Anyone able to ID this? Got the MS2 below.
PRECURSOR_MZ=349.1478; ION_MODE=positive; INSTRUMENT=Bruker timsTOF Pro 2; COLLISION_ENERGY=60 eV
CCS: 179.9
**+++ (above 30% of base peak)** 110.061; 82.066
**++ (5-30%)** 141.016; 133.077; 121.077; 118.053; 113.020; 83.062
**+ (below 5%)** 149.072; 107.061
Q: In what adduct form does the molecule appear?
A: [M+H]+
Q: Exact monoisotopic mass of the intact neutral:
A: 348.1398
Q: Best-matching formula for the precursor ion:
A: C17H19F2N4O2+
Q: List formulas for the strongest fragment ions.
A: 141.016 C7H3F2O+, 113.020 C6H3F2+, 83.062 C4H7N2+, 82.066 C5H8N+
Q: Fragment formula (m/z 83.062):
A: C4H7N2+
Q: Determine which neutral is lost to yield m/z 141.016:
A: C10H16N4O
Q: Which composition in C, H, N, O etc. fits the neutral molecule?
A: C17H18F2N4O2
Q: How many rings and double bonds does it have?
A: 10
Q: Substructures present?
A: amide; lactam; benzene ring; imidazole; aryl fluoride
Q: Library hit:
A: 2,3-difluoro-N-{[(2R,3S)-1-methyl-2-(1-methyl-1H-imidazol-2-yl)-5-oxopyrrolidin-3-yl]methyl}benzamide
Q: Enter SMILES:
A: CN1C(=O)CC(CNC(=O)c2cccc(F)c2F)C1c1nccn1C
